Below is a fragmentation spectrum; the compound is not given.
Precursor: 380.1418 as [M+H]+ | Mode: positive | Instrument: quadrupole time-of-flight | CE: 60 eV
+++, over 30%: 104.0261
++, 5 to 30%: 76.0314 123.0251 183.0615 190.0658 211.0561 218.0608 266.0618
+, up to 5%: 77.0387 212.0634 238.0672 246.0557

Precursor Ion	C21H19FN3O3+
Diagnostic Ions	77.0387 = phenyl
Formula	C21H18FN3O3
Smiles	O=C1CCN(C(=O)c2ccccc2-c2ncc(-c3ccccc3F)o2)CCN1
